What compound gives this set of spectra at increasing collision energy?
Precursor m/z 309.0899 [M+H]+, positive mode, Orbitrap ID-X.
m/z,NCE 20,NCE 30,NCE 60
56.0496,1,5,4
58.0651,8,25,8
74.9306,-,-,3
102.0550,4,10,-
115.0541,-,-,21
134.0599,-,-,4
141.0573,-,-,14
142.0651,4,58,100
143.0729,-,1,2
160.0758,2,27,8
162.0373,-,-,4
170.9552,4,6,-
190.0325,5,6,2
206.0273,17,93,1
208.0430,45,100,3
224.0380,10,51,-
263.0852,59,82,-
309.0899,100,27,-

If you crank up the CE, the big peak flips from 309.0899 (C14H17N2O4S+) to 142.0651 (C10H8N+).
Q: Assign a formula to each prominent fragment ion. 263.0852 C13H15N2O2S+; 208.0430 C10H10NO2S+; 206.0273 C10H8NO2S+; 142.0651 C10H8N+; 58.0651 C3H8N+
Formula: C14H16N2O4S
SMILES: Cc1cc(S(=O)(=O)N(C)C(C)C(=O)O)c2ncccc2c1
